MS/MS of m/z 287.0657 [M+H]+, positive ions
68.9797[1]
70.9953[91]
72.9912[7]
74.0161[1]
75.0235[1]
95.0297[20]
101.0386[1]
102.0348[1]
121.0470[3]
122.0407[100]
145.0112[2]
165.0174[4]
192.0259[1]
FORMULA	C15H11FN2OS
FRAGMENTS	95.0297 C6H4F+
RDBE	11
SMILES	Fc1ccc(-c2nc(COc3ccccn3)cs2)cc1
NAME	2-{[2-(4-fluorophenyl)-1,3-thiazol-4-yl]methoxy}pyridine
INSTRUMENT	Bruker timsTOF Pro 2
COLLISION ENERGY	60 eV
CCS	159.1
